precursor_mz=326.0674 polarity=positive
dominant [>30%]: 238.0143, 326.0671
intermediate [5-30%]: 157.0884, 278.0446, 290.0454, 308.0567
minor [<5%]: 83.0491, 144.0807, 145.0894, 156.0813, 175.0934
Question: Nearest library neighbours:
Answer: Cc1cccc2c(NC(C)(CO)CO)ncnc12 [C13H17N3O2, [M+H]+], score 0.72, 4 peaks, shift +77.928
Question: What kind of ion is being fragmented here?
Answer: [M+H]+
Question: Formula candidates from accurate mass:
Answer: C15H16FNO2S2 (-1.6 ppm), C12H14F3NO4S (+1.7 ppm), C9H15F4NO5S (-1.8 ppm), C9H16ClN5O4S (-3.2 ppm), C10H17ClF4NO2P (-6.3 ppm); 79 CHNOPSFCl formulas within 10 ppm
Question: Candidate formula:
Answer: C12H14F3NO4S
Question: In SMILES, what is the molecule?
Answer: c1(S(=O)(=O)C(F)(F)F)ccccc1NCC1(CO)COC1
Question: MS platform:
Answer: Bruker timsTOF Pro 2
Question: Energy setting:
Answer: 20 eV
Question: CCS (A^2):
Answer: 161.0
